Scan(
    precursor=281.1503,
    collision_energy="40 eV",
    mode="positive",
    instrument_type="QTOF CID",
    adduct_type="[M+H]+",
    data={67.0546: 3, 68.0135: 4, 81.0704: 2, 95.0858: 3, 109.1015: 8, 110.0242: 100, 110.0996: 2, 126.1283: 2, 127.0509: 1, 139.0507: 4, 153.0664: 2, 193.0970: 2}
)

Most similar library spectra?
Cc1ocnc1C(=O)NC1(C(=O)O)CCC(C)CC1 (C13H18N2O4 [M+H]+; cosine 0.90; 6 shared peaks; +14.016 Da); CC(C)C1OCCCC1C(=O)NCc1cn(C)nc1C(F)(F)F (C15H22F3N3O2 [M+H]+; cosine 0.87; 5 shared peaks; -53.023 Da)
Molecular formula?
C14H20N2O4
Give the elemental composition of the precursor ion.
C14H21N2O4+
2D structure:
C(=O)(O)C(C)(C)C1CCCN(C(=O)c2ncoc2C)C1
